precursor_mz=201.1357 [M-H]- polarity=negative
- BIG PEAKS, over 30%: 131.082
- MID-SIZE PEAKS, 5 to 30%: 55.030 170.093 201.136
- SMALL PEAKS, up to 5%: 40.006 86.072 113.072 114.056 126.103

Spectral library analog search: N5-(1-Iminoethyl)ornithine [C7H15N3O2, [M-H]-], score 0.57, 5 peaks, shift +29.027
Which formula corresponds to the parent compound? C8H18N4O2
What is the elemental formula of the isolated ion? C8H17N4O2-
Identified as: Symmetric dimethylarginine
Which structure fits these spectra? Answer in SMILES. CN=C(NC)NCCCC(N)C(=O)O
Instrument: Orbitrap ID-X
Collision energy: merged NCE 20/30/60
